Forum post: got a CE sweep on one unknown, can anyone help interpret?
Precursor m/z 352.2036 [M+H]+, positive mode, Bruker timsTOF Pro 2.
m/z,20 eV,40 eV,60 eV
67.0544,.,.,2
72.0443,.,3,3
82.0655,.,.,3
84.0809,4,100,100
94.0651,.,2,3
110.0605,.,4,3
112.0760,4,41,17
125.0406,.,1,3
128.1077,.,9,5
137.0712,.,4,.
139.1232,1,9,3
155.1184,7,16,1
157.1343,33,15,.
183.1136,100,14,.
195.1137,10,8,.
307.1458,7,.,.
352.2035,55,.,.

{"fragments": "157.1343 C8H17N2O+, 155.1184 C8H15N2O+, 112.0760 C6H10NO+, 84.0809 C5H10N+", "formula": "C18H26FN3O3", "smiles": "c1(F)ccc(OCC(C)NC(=O)N2CCCC(C(=O)NCC)C2)cc1"}
